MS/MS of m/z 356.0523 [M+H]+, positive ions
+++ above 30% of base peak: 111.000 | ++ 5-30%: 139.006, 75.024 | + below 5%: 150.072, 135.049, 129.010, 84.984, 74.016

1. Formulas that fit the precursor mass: C16H15ClFNO3S (+1.4 ppm), C9H17F3NO6PS (-4.5 ppm), C11H7F2N7O5 (-7.5 ppm), C20H6F5N (+8.4 ppm); 130 CHNOPSFCl formulas within 10 ppm
2. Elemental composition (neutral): C16H15ClFNO3S
3. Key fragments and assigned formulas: 111.000 C6H4Cl+
4. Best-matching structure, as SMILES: Clc1ccccc1S(=O)(=O)N1CCOCC1c1cccc(F)c1
5. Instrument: Bruker timsTOF Pro 2
6. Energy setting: 60 eV
7. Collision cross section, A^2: 163.0
